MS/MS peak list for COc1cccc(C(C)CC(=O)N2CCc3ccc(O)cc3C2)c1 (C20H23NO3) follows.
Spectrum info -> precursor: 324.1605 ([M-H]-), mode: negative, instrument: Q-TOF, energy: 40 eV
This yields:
119.0503 100 C8H7O-
132.0452 22 C8H6NO-
135.0816 14 C9H11O-
146.0611 87 C9H8NO-
147.0686 17 C9H9NO-
148.0775 30 C9H10NO-
178.0875 14 C10H12NO2-
324.1611 75 C20H22NO3-
